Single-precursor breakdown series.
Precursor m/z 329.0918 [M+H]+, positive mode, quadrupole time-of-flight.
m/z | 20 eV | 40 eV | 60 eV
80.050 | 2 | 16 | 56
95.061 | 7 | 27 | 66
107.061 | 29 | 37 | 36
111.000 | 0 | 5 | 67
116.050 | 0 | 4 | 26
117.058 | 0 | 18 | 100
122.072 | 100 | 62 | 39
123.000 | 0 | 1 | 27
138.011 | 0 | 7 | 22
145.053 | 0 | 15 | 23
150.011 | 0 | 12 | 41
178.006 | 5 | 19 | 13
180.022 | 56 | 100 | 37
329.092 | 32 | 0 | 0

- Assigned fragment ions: 122.072 C6H8N3+, 111.000 C6H4Cl+, 107.061 C6H7N2+, 95.061 C5H7N2+, 80.050 C5H6N+
- Determine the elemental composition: C15H13ClN6O
- Output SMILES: O=C(c1cn(-c2ccc(Cl)cc2)nn1)N1CCc2nc[nH]c2C1
